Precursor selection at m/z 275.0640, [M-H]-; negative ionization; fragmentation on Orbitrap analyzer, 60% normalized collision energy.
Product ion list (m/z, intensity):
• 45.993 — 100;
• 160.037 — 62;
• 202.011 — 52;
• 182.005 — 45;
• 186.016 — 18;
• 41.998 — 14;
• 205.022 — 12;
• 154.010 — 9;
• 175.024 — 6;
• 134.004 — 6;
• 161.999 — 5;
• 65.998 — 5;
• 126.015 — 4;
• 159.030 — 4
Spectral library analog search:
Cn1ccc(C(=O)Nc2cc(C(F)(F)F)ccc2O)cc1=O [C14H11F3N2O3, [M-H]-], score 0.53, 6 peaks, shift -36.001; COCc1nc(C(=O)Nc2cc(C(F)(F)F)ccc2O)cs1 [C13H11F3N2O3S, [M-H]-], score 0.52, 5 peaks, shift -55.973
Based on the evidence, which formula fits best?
C11H11F3N2O3
Motif-indicating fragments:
41.998 = cyanate
Functional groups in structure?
amide; nitro; benzene ring; trifluoromethyl
Propose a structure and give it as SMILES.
CC(C)C(=O)Nc1ccc([N+](=O)[O-])c(C(F)(F)F)c1
Can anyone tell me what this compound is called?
flutamide
